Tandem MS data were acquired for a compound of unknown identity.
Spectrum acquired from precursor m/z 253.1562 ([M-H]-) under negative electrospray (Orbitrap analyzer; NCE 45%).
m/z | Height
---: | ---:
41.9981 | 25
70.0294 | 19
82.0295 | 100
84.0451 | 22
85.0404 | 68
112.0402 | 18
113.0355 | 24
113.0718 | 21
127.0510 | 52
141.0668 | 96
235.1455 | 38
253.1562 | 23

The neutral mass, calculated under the [M-H]- assumption, is 253.1562 + 1.0073 = 254.1635 Da.
There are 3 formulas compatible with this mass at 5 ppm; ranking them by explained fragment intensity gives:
C13H22N2O3 +1.7 ppm, 92%
C10H23FN2O4 -2.8 ppm, 8%
C11H24F2N2S +2.6 ppm, 0%
With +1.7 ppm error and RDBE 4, C13H22N2O3 fits the fragments better than the alternatives.
Annotated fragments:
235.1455 C13H19N2O2-, loss of water (H2O)
141.0668 C6H9N2O2-, loss of C7H12O
127.0510 C5H7N2O2-, loss of C8H14O
113.0355 C4H5N2O2-, loss of C9H16O
85.0404 C3H5N2O-, loss of C10H16O2
82.0295 C4H4NO-, loss of C9H17NO2
41.9981 CNO-, loss of C12H21NO2; cyanate
Structure: CC1CCCC(O)(CNC(=O)C2CCC(=O)N2)C1 (C13H22N2O3).
